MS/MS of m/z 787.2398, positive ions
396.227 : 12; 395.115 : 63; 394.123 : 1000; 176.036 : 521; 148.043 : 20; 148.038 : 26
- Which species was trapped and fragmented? [2M+H]+
- Identify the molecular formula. C21H19N3O3S
- Any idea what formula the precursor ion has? C42H39N6O6S2+
- Annotate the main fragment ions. 176.036 C9H6NO3+
- Report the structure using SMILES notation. O=C1COc2ccc(C(=O)N3CCC(c4nc5ccccc5s4)CC3)cc2N1
- Common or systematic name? 6-[4-(1,3-benzothiazol-2-yl)piperidine-1-carbonyl]-3,4-dihydro-2H-1,4-benzoxazin-3-one
- Instrument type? Bruker timsTOF Pro 2
- CE: 40 eV
- Collision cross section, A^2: 274.7
